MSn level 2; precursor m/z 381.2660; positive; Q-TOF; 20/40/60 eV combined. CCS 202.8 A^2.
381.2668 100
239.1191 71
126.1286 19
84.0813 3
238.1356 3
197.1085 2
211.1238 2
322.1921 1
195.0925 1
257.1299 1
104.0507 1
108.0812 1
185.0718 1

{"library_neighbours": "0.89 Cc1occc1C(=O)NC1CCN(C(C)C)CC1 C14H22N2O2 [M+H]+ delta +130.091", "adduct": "[M+H]+", "neutral_mass": "380.2576", "formula": "C23H32N4O", "diagnostic_ions": "84.0813 = tetrahydropyridinium (piperidine type)", "smiles": "CC(C)N1CCC(NC(=O)c2nc(-c3ccccc3)n3c2CCCCC3)CC1"}
